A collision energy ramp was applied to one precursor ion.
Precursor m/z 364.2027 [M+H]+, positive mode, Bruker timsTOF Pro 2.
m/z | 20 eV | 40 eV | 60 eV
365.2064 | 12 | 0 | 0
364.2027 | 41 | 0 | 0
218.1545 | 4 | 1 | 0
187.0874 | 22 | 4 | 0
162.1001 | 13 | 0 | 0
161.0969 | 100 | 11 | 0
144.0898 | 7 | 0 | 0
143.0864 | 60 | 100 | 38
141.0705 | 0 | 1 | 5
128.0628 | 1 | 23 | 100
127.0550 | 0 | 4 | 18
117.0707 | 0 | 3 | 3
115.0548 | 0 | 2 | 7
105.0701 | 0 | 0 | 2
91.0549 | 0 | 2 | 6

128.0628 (C10H8+) becomes the base peak at high energy, while 161.0969 (C11H13O+) holds that role at low energy.
1. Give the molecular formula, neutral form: C22H25N3O2
2. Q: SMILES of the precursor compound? CC(C)Cc1ccccc1C(=O)NC(C)Cn1ncc2ccccc2c1=O
